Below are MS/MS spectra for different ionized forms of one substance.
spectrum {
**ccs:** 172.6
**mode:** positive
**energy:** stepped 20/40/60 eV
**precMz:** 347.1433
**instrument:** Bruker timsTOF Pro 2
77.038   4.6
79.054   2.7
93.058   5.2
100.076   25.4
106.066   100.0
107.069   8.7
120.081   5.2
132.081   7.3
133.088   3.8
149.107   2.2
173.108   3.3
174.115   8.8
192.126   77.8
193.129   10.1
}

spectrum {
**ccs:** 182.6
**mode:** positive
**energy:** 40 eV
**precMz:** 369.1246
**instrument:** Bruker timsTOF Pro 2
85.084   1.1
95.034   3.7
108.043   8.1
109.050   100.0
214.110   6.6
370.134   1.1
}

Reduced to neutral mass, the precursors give 346.1360 from 347.1433 as [M+H]+; 346.1354 from 369.1246 as [M+Na]+.
Anyone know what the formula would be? C18H22N2O3S. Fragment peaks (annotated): from the [M+Na]+ precursor, 109.050 C4H8NNaO+, 108.043 C4H7NNaO+, 95.034 C3H6NNaO+. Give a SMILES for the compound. CC(=O)NCCCN(c1ccccc1)S(=O)(=O)c1cccc(C)c1. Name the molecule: N-[3-(N-phenyl-3-methylbenzenesulfonamido)propyl]acetamide.
